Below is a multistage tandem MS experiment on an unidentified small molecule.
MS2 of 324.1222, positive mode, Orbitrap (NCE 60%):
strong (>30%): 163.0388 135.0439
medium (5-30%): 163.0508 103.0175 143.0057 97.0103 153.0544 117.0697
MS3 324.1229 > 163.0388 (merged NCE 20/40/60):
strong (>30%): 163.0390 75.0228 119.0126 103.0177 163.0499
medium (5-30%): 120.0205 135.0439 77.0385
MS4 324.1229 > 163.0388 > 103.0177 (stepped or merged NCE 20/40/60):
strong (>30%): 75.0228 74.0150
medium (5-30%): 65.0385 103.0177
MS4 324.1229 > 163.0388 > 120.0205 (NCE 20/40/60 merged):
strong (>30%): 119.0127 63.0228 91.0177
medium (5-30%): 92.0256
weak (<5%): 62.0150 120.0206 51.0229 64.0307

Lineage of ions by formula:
C19H18NO4+ -(C10H11NO)-> C9H7O3+ -(C2H4O2)-> C7H3O+
C19H18NO4+ -(C10H11NO)-> C9H7O3+ -(C2H3O)-> C7H4O2+
Question: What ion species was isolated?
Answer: [M+H-H2O]+
Question: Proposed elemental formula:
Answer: C19H19NO5
Question: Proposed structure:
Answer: COC(=O)c1ccc(C(=O)NCC2(O)CCOc3ccccc32)cc1
